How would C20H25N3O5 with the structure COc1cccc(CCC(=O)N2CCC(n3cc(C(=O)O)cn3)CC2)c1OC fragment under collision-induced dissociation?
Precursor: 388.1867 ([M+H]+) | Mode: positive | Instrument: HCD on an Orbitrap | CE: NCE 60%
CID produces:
M/Z|RelativeIntensity
165.091|0.119
151.075|0.183
150.067|0.162
136.052|1.000
135.044|0.063
123.080|0.028
121.064|0.035
109.064|0.023
105.069|0.021
91.054|0.064
84.080|0.517
56.049|0.138
55.054|0.089
